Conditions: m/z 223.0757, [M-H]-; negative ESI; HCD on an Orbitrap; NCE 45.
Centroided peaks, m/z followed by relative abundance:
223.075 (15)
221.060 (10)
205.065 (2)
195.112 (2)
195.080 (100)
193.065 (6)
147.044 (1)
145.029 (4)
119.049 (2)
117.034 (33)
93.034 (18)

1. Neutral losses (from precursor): CO (carbon monoxide) to 195.080
2. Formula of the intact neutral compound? C15H12O2
3. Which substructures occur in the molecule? ketone; phenol; benzene ring
4. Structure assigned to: 2-Hydroxychalcone
5. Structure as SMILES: c1ccccc1C(=O)C=Cc1ccccc1O
